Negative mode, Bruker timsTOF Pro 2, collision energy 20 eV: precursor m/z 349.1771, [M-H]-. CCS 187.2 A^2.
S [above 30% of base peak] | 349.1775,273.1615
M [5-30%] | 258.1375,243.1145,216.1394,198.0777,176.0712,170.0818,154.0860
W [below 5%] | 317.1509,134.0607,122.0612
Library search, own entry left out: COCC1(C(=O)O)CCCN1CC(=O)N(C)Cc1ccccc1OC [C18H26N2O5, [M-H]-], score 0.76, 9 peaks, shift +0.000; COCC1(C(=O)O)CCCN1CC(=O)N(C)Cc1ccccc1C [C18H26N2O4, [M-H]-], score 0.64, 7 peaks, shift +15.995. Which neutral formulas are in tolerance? C18H26N2O5 (+0.6 ppm), C18H32ClFOS (-0.8 ppm), C16H31O6P (-4.1 ppm), C19H27FN2OS (+4.5 ppm), C13H24F2N6O3 (-9.8 ppm); 43 CHNOPSFCl formulas within 10 ppm. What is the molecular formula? C18H26N2O5. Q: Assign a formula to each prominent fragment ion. 273.1615 C16H21N2O2-, 243.1145 C14H15N2O2-, 198.0777 C9H12NO4-, 176.0712 C10H10NO2-, 170.0818 C8H12NO3-, 154.0860 C8H12NO2-, 134.0607 C8H8NO-, 122.0612 C7H8NO-. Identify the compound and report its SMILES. COCC1(C(=O)O)CCCN1CC(=O)N(C)Cc1ccc(OC)cc1.
